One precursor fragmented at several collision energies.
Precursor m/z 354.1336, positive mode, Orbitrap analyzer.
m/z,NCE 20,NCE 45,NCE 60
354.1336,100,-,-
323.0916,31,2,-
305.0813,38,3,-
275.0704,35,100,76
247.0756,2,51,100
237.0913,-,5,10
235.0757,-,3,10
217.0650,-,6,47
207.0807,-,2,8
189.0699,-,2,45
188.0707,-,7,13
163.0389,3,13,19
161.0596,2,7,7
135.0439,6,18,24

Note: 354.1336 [C20H20NO5+] is the top peak at low CE, replaced by 247.0756 [C17H11O2+] once the energy is high.
{"adduct": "[M+H]+", "fragments": "323.0916 C19H15O5+, 305.0813 C19H13O4+, 275.0704 C18H11O3+, 247.0756 C17H11O2+, 217.0650 C16H9O+, 188.0707 C11H10NO2+, 163.0389 C9H7O3+, 135.0439 C8H7O2+", "formula": "C20H19NO5", "class": "Benzophenanthridine alkaloids / Hexahydrobenzophenanthridine alkaloids", "smiles": "CN1Cc2c(ccc3c2OCO3)C2C(O)Cc3cc4c(cc3C21)OCO4", "name": "Chelidonine", "main_family": "Papaveraceae"}
